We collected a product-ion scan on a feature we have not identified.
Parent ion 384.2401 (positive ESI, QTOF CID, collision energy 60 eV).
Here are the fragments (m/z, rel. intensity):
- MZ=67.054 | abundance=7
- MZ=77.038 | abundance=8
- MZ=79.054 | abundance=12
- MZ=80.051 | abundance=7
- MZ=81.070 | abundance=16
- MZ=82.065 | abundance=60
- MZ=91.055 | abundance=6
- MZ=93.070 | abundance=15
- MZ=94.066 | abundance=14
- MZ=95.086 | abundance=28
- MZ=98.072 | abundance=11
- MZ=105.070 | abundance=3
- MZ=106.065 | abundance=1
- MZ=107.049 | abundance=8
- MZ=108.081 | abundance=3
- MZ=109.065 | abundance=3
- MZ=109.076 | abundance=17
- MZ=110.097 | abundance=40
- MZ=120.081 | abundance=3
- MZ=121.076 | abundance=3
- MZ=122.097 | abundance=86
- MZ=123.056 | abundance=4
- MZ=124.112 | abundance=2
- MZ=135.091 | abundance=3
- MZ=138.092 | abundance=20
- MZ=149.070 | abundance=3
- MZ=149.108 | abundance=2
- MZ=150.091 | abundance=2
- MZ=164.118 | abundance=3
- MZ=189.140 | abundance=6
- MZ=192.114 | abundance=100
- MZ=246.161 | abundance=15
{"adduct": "[M+H]+", "neutral_mass": "383.2321", "precursor_ion": "C21H30N5O2+", "fragments": "192.114 C10H14N3O+, 122.097 C8H12N+, 110.097 C7H12N+, 109.076 C6H9N2+, 95.086 C7H11+", "formula": "C21H29N5O2", "rdbe": "10", "groups": "tertiary amine, pyrrolidine", "smiles": "C1CCC(c2noc(CN3CC4CCCC4(c4nc(CC5CC5)no4)C3)n2)C1"}
